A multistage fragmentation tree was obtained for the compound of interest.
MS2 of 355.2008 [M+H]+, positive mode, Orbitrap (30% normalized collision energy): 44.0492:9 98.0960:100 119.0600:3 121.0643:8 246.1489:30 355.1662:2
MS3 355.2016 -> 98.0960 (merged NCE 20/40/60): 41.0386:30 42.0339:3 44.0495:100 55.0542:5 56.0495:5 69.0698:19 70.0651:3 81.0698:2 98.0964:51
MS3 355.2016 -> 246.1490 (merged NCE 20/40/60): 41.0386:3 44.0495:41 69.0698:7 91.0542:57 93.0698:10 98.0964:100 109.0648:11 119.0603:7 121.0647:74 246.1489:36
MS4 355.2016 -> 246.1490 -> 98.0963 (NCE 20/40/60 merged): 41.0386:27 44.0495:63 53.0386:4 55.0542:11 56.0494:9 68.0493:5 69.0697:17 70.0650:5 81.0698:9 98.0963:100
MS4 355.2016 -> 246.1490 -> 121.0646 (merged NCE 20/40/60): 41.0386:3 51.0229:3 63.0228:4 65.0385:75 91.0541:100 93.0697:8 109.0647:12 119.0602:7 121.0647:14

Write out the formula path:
C21H27N2O3+ -(C15H15NO3)-> C6H12N+
C21H27N2O3+ -(C6H7NO)-> C15H20NO2+ -(C9H8O2)-> C6H12N+
C21H27N2O3+ -(C6H7NO)-> C15H20NO2+ -(C7H11NO)-> C8H9O+
Formula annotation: C21H26N2O3. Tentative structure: COc1ccccc1CC(=O)N1CCCC(COc2cccc(C)n2)C1.
